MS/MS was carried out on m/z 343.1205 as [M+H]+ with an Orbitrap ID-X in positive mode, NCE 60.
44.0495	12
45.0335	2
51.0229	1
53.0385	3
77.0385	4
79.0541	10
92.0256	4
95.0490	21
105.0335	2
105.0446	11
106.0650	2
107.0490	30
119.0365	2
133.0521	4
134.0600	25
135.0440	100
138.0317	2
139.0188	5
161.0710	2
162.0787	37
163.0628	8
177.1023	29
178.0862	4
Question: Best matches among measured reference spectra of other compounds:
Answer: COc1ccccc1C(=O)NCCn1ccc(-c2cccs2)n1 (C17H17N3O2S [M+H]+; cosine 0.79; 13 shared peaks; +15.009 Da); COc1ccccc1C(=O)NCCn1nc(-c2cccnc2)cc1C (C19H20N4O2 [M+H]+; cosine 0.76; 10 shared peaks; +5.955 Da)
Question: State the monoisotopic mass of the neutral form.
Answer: 342.1128
Question: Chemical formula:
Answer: C17H15FN4O3
Question: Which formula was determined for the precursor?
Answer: C17H16FN4O3+
Question: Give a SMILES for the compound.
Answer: COc1ccccc1C(=O)NCCn1nnc2ccc(F)cc2c1=O
